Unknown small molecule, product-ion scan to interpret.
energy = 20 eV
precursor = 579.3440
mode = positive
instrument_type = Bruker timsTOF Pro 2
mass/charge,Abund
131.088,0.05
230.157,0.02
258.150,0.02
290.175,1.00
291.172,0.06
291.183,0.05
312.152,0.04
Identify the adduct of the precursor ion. [2M+H]+. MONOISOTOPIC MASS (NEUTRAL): 289.1678. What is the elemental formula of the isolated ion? C34H47N2O6+. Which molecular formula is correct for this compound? C17H23NO3. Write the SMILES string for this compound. COC(=O)C(NC(=O)Cc1ccc2c(c1)CCC2)C(C)C.
